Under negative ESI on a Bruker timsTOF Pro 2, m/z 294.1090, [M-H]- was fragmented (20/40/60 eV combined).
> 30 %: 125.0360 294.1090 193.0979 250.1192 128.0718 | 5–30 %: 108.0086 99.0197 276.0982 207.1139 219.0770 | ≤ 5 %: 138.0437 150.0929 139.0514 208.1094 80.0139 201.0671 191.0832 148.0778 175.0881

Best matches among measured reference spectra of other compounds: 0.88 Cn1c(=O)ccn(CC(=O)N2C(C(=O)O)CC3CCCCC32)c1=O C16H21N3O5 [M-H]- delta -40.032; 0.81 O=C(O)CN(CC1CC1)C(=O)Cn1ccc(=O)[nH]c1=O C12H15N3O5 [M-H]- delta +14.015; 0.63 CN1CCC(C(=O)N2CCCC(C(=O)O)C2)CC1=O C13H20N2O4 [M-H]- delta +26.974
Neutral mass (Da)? 295.1168
Which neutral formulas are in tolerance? C13H17N3O5 (-1.8 ppm), C12H22ClNO5 (-8.0 ppm), C9H21N5O2S2 (+8.8 ppm); 29 CHNOPSFCl formulas within 10 ppm
Deduce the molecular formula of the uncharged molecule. C13H17N3O5
Annotated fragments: 250.1192 C12H16N3O3-, 128.0718 C6H10NO2-, 125.0360 C5H5N2O2-
Canonical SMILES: Cn1c(=O)ccn(CC(=O)N2CCCCC2C(=O)O)c1=O
